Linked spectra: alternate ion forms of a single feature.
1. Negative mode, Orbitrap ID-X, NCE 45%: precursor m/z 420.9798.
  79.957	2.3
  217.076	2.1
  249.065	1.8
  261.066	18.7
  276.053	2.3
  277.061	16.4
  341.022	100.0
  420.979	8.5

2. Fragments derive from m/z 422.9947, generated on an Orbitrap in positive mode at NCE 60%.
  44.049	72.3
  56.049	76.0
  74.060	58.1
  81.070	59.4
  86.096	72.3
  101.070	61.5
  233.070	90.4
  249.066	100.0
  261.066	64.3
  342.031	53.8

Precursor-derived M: 421.9871 from 420.9798 as [M-H]-; 421.9874 from 422.9947 as [M+H]+.
Write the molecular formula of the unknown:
C16H10N2O8S2
What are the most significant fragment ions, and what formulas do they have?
from the [M-H]- precursor, 341.022 C16H9N2O5S-, 261.066 C16H9N2O2-
Structure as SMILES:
O=C1C(c2[nH]c3ccc(S(=O)(=O)O)cc3c2O)=Nc2ccc(S(=O)(=O)O)cc21
Identified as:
Indigotindisulfonic acid
